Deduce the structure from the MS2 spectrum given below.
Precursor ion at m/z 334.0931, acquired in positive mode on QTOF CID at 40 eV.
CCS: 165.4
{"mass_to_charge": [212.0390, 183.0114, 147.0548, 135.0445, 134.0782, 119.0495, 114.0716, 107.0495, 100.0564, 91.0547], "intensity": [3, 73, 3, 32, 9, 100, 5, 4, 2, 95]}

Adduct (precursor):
[M+H]+
From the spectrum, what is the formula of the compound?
C14H17F2NO4S
Functional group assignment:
alcohol, sulfonamide, benzene ring, piperidine
Top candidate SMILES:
O=S(=O)(c1cccc2c1OCC2)N1CCC(F)(F)C(CO)C1
